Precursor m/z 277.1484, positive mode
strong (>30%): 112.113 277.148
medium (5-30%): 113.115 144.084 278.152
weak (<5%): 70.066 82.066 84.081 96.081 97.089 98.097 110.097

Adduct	[M+H]+
Candidate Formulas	C14H20N4S (+0.9 ppm), C13H22ClFN2O (+2.4 ppm), C6H19ClF2N8 (+8.0 ppm), C14H17FN4O (+9.0 ppm); 15 CHNOPSFCl formulas within 10 ppm
Formula	C14H20N4S
Groups	tertiary amine; nitrile; thioether; piperidine; pyrimidine
Smiles	Cc1nc(C)c(C#N)c(SCC2CCCN(C)C2)n1
Instrument	Bruker timsTOF Pro 2
Collision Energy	stepped 20/40/60 eV
Ccs	165.9
